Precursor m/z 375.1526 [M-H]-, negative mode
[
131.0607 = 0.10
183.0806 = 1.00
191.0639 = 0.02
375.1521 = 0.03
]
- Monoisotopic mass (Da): 376.1609
- Composition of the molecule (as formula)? C23H24N2OS
- Assign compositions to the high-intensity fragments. 183.0806 C13H11O-; 131.0607 C8H7N2-
- Compound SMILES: Cc1ccccc1NC(S)=NCCOc1ccccc1Cc1ccccc1
- Instrument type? Orbitrap ID-X
- Collision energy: NCE 15
